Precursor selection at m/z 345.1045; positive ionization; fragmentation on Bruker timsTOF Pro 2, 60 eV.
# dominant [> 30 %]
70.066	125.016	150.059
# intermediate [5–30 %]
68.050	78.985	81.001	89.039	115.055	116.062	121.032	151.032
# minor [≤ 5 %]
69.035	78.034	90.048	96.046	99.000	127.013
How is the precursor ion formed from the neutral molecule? [M+H]+
Monoisotopic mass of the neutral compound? 344.0961
Precursor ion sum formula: C15H22ClN2O3S+
Which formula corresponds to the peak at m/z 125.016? C7H6Cl+
Q: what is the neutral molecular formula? C15H21ClN2O3S
Unsaturation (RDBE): 6
Substructure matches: urea, benzene ring, pyrrolidine, aryl chloride
Connectivity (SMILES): CS(=O)(=O)C1CCN(C(=O)NCCCc2ccc(Cl)cc2)C1
Best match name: N-[3-(4-chlorophenyl)propyl]-3-methanesulfonylpyrrolidine-1-carboxamide
